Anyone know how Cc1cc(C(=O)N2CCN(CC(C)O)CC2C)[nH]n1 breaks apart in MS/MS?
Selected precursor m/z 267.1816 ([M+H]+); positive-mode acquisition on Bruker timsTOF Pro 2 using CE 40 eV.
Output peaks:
(84.0811, 4%)
(98.0965, 5%)
(108.0560, 28%)
(109.0399, 100%)
(126.1144, 2%)
(152.0821, 18%)
(159.1490, 3%)
(192.1133, 6%)
